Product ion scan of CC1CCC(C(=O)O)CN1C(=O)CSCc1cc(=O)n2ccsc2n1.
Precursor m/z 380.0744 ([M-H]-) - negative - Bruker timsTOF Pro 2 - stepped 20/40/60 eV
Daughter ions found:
peak_mz  rel_int (%)  Ion
122.9999  6.4
123.0051  4.4
142.0864  100.0  C7H12NO2-
165.0102  7.5
165.0154  4.0
195.9767  9.5
214.0547  38.9  C9H12NO3S-
380.0763  13.5  C16H18N3O4S2-
CCS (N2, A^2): 191.1
